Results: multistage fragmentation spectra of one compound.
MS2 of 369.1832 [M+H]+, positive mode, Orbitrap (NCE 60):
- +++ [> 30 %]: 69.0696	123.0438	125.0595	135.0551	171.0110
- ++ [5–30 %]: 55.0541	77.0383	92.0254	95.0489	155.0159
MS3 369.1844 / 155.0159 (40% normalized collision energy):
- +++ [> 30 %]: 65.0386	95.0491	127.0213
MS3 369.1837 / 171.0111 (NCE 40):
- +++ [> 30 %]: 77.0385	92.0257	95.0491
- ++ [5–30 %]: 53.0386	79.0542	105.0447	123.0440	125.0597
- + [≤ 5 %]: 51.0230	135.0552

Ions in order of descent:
C18H29N2O4S+, minus C11H22N2O2 gives C7H7O2S+
C18H29N2O4S+, minus C11H22N2O gives C7H7O3S+
formula	C18H28N2O4S
smiles	C1CCCCCC(NC(=O)CCNS(=O)(=O)c2ccc(OC)cc2)C1
